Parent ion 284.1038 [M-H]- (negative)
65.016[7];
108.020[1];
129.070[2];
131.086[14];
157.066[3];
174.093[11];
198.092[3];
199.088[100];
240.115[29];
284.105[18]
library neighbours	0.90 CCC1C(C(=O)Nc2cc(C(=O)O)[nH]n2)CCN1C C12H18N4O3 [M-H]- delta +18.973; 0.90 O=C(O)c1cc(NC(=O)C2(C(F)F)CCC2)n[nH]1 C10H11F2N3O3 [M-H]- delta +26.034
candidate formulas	C15H15N3O3 (-0.9 ppm), C11H19F3NO2P (+1.8 ppm), C9H16N7O2P (+2.7 ppm); 28 CHNOPSFCl formulas within 10 ppm
formula	C15H15N3O3
fragments	240.115 C14H14N3O-; 174.093 C11H12NO-; 131.086 C10H11-
name	rac-3-[(1R,2R)-2-(3-methylphenyl)cyclopropaneamido]-1H-pyrazole-5-carboxylic acid
smiles	Cc1cccc(C2CC2C(=O)Nc2cc(C(=O)O)[nH]n2)c1
instrument	Bruker timsTOF Pro 2
collision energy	20/40/60 eV combined
ccs	172.3
